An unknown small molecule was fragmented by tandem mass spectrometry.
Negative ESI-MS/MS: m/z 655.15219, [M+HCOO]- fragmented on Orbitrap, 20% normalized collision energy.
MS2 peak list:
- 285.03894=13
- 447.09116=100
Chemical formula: C27H30O16
Inferred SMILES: C1(CO)OC(Oc2ccc(-c3cc(=O)c4c(O)cc(O)cc4o3)cc2OC2OC(CO)C(O)C(O)C2O)C(O)C(O)C1O
Proper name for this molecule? Luteolin 3',4'-di-O-beta-D-glucopyranoside
